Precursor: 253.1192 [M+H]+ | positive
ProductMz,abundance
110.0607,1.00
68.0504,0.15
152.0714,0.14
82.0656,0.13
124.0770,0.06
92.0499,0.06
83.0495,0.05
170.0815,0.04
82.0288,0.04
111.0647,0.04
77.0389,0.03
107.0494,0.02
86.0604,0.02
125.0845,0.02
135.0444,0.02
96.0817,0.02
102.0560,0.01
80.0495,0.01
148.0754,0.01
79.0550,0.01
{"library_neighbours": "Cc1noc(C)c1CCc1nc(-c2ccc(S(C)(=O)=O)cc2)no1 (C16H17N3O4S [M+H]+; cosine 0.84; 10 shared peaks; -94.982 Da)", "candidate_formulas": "C13H12N6 (-1.7 ppm), C15H15F3 (-2.6 ppm), C12H16N2O4 (+3.6 ppm), C9H20N2O4S (-9.7 ppm); 15 CHNOPSFCl formulas within 10 ppm", "formula": "C12H16N2O4", "fragments": "152.0714 C8H10NO2+, 124.0770 C7H10NO+, 110.0607 C6H8NO+, 92.0499 C6H6N+, 83.0495 C5H7O+, 82.0656 C5H8N+, 82.0288 C4H4NO+, 68.0504 C4H6N+", "name": "1-[3-(3,5-dimethyl-1,2-oxazol-4-yl)propanamido]cyclopropane-1-carboxylic acid", "smiles": "Cc1noc(C)c1CCC(=O)NC1(C(=O)O)CC1", "instrument": "Bruker timsTOF Pro 2", "collision_energy": "40 eV", "ccs": "152.6"}
